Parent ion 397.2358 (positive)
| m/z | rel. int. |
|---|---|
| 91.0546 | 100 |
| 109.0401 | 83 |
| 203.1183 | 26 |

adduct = [M+H]+
formula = C21H28N6O2
groups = amide; tertiary amine; urea; benzene ring; piperazine; pyrazole
smiles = Cn1cc(C(=O)N2CCN(C(=O)N3CCN(Cc4ccccc4)CC3)CC2)cn1
instrument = Bruker timsTOF Pro 2
collision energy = 40 eV
ccs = 191.6
